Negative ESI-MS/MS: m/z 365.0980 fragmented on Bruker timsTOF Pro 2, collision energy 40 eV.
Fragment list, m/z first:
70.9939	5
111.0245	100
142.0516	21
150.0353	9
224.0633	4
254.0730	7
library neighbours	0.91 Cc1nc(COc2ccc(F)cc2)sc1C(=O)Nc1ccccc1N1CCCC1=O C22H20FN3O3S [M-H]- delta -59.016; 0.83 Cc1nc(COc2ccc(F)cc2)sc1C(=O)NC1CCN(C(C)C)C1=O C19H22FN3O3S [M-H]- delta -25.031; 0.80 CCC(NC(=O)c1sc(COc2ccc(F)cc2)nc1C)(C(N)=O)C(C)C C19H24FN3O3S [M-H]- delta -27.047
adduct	[M-H]-
neutral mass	366.1050
formula	C17H19FN2O4S
fragments	254.0730 C11H14N2O3S-
smiles	Cc1nc(COc2ccc(F)cc2)sc1C(=O)NC1(CO)CCOC1
